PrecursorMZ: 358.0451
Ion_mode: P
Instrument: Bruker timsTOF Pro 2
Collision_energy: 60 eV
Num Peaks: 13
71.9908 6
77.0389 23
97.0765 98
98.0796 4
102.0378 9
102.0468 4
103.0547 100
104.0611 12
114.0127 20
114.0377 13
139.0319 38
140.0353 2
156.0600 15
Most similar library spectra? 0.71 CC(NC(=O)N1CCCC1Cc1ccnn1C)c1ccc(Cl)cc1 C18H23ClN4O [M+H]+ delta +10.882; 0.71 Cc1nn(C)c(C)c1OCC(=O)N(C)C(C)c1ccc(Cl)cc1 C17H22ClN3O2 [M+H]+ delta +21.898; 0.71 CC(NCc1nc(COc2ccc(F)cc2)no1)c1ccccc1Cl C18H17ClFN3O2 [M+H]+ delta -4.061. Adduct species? [M+H]+. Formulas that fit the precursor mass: C10H17FN3O4PS2 (-1.1 ppm), C14H16ClN3O2S2 (+1.6 ppm), C11H20Cl2F3NS2 (+3.3 ppm), C13H10F6NO2P (+7.0 ppm), C8H16Cl2F3N5OS (-7.4 ppm); 138 CHNOPSFCl formulas within 10 ppm. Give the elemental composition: C14H16ClN3O2S2. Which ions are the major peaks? 139.0319 C6H7N2S+; 103.0547 C8H7+; 77.0389 C6H5+. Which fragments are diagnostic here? 77.0389 = phenyl. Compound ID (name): 2-[1-(3-chlorophenyl)ethanesulfonyl]-5-(pyrrolidin-1-yl)-1,3,4-thiadiazole. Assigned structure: CC(c1cccc(Cl)c1)S(=O)(=O)c1nnc(N2CCCC2)s1.
